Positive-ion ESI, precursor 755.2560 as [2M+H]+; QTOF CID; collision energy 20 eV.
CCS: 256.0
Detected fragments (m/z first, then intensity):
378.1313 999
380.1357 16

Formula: C20H18F3NO3
